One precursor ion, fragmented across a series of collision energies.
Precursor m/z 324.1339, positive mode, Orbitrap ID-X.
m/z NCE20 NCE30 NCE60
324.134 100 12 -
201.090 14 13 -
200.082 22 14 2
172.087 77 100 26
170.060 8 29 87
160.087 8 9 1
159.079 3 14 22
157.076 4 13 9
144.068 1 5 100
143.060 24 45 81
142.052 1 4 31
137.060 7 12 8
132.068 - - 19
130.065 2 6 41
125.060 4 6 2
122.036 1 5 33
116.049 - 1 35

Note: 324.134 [C18H18N3O3+] is the top peak at low CE, replaced by 144.068 [C9H8N2+] once the energy is high.
PRECURSOR_TYPE: [M+H]+
What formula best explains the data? C18H17N3O3
Resolved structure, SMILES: c1(C=NNC(=O)COc2ccccc2OC)c[nH]c2ccccc12
Structure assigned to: N'-[(E)-1H-indol-3-ylmethylidene]-2-(2-methoxyphenoxy)acetohydrazide
